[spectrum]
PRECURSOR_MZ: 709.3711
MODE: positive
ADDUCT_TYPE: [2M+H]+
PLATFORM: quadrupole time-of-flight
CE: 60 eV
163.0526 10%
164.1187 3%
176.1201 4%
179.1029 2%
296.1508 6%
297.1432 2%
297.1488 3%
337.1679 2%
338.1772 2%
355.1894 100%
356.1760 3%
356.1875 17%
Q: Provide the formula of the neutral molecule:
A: C18H22N6O2
Q: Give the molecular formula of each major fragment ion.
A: 296.1508 C16H18N5O+, 176.1201 C10H14N3+
Q: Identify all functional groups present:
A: amide, pyridine, piperidine
Q: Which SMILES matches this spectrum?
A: CNC(=O)c1ccc(C(=O)N2CCCC(c3nncn3C3CC3)C2)cn1
Q: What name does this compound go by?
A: 5-[3-(4-cyclopropyl-4H-1,2,4-triazol-3-yl)piperidine-1-carbonyl]-N-methylpyridine-2-carboxamide
